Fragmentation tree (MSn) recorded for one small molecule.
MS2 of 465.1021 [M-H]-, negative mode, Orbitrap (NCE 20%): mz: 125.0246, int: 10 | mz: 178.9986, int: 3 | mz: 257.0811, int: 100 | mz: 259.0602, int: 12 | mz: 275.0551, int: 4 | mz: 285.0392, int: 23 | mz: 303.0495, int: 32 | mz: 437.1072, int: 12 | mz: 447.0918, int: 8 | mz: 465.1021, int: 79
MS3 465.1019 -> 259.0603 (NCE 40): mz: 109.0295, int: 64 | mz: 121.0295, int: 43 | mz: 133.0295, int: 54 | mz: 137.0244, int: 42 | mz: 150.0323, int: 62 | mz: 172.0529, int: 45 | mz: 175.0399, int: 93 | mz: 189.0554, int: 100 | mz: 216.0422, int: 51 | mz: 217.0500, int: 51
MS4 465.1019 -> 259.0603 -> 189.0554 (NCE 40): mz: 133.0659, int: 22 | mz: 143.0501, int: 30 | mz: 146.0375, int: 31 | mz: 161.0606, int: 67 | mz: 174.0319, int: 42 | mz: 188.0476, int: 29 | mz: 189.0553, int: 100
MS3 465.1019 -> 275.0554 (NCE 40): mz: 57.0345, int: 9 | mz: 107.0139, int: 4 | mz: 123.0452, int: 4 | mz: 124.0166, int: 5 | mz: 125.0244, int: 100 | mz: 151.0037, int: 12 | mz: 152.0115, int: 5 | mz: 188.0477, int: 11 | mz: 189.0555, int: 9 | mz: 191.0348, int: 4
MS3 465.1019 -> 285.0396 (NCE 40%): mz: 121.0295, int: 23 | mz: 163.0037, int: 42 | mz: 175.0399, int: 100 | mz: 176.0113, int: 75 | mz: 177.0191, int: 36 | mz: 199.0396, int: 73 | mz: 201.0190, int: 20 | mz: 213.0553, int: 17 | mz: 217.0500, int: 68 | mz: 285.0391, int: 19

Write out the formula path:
C21H21O12- -(C7H10O7)-> C14H11O5- -(C3H2O2)-> C11H9O3-
C21H21O12- -(C7H10O6)-> C14H11O6-
C21H21O12- -(C6H12O6)-> C15H9O6-
- Which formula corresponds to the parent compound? C21H22O12
- Natural-product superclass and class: Shikimates and Phenylpropanoids / Flavonoids
- Putative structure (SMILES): C1(=O)c2c(O)cc(O)cc2OC(c2ccc(O)c(OC3OC(CO)C(O)C(O)C3O)c2)C1O
- Reported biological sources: Pinus sylvestris, Picea abies, Pinus strobus and others
